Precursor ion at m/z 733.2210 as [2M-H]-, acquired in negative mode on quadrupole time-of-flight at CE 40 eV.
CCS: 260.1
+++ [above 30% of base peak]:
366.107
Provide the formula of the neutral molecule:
C17H16F3N3O3
Annotated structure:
CNC(=O)c1ccc(C)c(NC(=O)c2ccnc(OCC(F)(F)F)c2)c1
